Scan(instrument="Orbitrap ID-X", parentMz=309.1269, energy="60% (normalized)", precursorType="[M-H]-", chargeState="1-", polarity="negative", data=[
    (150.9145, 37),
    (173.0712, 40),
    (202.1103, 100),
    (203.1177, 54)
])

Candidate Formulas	C10H23ClN6OS (-0.3 ppm), C12H20F2N2O5 (+0.5 ppm), C15H22N2O3S (-3.0 ppm), C12H24Cl2N4O (+4.7 ppm); 18 CHNOPSFCl formulas within 5 ppm
Formula	C15H22N2O3S
Rdbe	6
Name	5-METHYL-1-PROPANOYL-N-PROPYL-2,3-DIHYDRO-1H-INDOLE-6-SULFONAMIDE
Smiles	CCCNS(=O)(=O)c1cc2c(cc1C)CCN2C(=O)CC
